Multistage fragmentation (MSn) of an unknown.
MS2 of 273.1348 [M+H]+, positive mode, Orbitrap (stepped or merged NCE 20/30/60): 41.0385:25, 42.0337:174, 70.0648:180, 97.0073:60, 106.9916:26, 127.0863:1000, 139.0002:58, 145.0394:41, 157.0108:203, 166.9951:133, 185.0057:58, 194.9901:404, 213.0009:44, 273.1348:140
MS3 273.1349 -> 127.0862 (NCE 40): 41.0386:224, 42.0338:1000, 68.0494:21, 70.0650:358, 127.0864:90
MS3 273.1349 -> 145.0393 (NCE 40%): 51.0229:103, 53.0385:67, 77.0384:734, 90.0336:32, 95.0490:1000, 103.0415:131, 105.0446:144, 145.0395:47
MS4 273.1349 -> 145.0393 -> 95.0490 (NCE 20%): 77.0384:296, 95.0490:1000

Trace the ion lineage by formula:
C14H17N4O2+ -(C8H6N2O)-> C6H11N2O+
C14H17N4O2+ -(C6H12N2O)-> C8H5N2O+
Formula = C14H16N4O2
Smiles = CC1CN(c2nc(-c3ccccc3)no2)CC(=O)N1C
